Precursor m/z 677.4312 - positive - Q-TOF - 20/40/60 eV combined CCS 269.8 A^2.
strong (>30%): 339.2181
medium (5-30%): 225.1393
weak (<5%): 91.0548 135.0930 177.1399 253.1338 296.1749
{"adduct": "[2M+H]+", "formula": "C20H26N4O", "fragments": "339.2181 C20H27N4O+, 177.1399 C11H17N2+, 135.0930 C8H11N2+", "smiles": "N1(Cc2ccccc2)CCN(C(=O)Cc2cnn3c2CCCC3)CC1"}
